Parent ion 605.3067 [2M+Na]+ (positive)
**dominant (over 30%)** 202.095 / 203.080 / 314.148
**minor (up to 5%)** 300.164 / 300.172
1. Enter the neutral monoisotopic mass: 291.1583
2. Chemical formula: C15H21N3O3
3. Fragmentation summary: 314.148 C15H21N3NaO3+; 202.095 C9H13N3NaO+
4. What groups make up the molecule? carboxylic acid; amide; pyrazole
5. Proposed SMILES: CC(NC(=O)c1ccn(C2CCCC2)n1)(C(=O)O)C1CC1
6. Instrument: Bruker timsTOF Pro 2
7. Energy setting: 40 eV
8. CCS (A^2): 250.6
